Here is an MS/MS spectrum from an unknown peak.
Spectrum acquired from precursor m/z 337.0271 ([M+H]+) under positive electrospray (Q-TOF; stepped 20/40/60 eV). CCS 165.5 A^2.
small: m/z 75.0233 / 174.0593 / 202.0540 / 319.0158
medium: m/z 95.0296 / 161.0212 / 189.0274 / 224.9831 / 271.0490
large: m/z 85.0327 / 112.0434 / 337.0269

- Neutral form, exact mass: 336.0192
- Calculated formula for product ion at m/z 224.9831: C7H4F3O3S+
- Anyone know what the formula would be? C12H8F4N2O3S
- Which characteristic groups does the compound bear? sulfonamide, benzene ring, pyridine, trifluoromethyl, aryl fluoride
- Best-matching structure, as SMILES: O=S(=O)(Nc1ncccc1F)c1cccc(OC(F)(F)F)c1
